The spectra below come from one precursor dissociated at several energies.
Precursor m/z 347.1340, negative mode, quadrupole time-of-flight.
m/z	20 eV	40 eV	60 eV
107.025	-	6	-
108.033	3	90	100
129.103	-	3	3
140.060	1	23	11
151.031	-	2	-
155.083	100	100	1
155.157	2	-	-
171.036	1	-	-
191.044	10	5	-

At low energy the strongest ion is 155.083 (C7H11N2O2-), but at high energy 108.033 (C5H4N2O-) outgrows it.
How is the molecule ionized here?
[M-H]-
Q: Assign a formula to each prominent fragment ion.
191.044 C7H6F3N2O-; 155.083 C7H11N2O2-; 140.060 C6H8N2O2-; 108.033 C5H4N2O-
What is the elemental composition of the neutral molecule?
C14H19F3N4O3
Annotation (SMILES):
CCCNC(=O)C(C)NC(=O)Nc1ccc(OCC(F)(F)F)nc1
